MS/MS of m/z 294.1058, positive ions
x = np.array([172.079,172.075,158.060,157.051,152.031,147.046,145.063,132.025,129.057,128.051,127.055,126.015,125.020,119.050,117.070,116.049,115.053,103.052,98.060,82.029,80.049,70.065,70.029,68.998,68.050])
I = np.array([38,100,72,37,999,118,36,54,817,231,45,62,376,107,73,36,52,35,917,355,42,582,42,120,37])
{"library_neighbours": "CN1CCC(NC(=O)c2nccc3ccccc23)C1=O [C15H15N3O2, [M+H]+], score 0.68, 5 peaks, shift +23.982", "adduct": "[M+H]+", "neutral_mass": "293.0976", "candidate_formulas": "C15H17FNO2P (+1.5 ppm), C6H15ClF3N7O (+2.2 ppm), C14H13F2N3O2 (+3.2 ppm), C6H18ClF2N7S (-5.4 ppm); 32 CHNOPSFCl formulas within 10 ppm", "formula": "C14H13F2N3O2", "fragments": "152.031 C8H4F2N+, 98.060 C5H8NO+, 70.065 C4H8N+", "groups": "amide, lactam, nitrile, benzene ring, aryl fluoride", "name": "N-[(4-cyano-3,5-difluorophenyl)methyl]-6-oxopiperidine-2-carboxamide", "smiles": "N#Cc1c(F)cc(CNC(=O)C2CCCC(=O)N2)cc1F", "instrument": "Bruker timsTOF Pro 2", "collision_energy": "60 eV", "ccs": "178.0"}
